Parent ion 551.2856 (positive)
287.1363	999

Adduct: [2M+Na]+
Neutral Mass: 264.1474
Formula: C14H20N2O3
Instrument: Bruker timsTOF Pro 2
Collision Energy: 20/40/60 eV combined
Ccs: 241.6
